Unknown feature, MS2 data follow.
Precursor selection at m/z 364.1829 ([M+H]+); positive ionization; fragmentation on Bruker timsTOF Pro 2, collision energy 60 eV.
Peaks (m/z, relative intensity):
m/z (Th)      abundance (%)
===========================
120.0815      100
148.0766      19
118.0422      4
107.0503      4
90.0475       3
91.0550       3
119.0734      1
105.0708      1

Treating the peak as [M+H]+ leaves a neutral of 364.1829 - 1.0073 = 363.1756 Da.
Of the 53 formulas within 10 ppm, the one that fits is C22H22FN3O (+2.6 ppm, RDBE 13).
Subformula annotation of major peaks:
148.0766 C9H10NO+, loss of C13H13FN2
107.0503 C7H7O+, loss of C15H16FN3
Rough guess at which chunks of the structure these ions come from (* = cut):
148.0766 *Cc1ccc(C(=O)NC)cc1
107.0503 *C(=O)c1ccc(*)cc1
Pretty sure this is CNC(=O)c1ccc(CN2CC=C(c3c[nH]c4cc(F)ccc34)CC2)cc1 - formula checks out as C22H22FN3O.
